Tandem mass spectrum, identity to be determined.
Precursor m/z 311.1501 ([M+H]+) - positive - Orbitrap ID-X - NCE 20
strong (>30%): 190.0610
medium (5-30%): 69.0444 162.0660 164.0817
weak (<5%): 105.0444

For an [M+H]+ ion, the uncharged species has mass 311.1501 - 1.0073 = 310.1428 Da.
Elemental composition C17H18N4O2 (-0.5 ppm, RDBE 11), picked from 18 formulas within 5 ppm.
Proposed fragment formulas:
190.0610 C9H8N3O2+, loss of C8H11N
164.0817 C8H10N3O+, loss of C9H9NO
162.0660 C8H8N3O+, loss of C9H11NO
105.0444 C6H5N2+, loss of C11H14N2O2
69.0444 C3H5N2+, loss of C14H14N2O2
Parts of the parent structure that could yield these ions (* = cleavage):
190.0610 *C(=O)c1cccn1Cc1noc(C)n1
164.0817 *c1cccn1Cc1noc(C)n1
162.0660 *c1cccn1Cc1noc(C)n1
The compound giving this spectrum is N-(2-ethylphenyl)-1-[(5-methyl-1,2,4-oxadiazol-3-yl)methyl]-1H-pyrrole-2-carboxamide, C17H18N4O2, SMILES CCc1ccccc1NC(=O)c1cccn1Cc1noc(C)n1.
